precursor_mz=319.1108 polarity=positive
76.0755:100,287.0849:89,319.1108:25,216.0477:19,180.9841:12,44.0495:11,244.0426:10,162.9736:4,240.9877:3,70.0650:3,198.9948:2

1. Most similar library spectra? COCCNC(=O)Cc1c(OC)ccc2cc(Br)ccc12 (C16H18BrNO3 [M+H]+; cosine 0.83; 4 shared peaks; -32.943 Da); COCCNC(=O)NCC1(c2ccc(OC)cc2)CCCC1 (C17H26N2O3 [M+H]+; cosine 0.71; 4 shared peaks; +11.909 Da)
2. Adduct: [M+H]+
3. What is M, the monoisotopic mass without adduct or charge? 318.1038
4. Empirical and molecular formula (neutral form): C16H18N2O3S
5. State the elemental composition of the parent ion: C16H19N2O3S+
6. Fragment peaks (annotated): 287.0849 C15H15N2O2S+, 244.0426 C13H10NO2S+, 216.0477 C12H10NOS+, 76.0755 C3H10NO+, 44.0495 C2H6N+
7. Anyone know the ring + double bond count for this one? 9
8. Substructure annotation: amide, methoxy, benzene ring, thiophene
9. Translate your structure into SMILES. COCCNC(=O)Cc1ccc(NC(=O)c2ccsc2)cc1
10. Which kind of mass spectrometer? Orbitrap ID-X
11. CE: NCE 20%
